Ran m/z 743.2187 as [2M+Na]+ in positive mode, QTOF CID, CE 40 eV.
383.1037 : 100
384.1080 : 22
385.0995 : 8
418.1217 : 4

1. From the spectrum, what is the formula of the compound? C18H20N2O4S
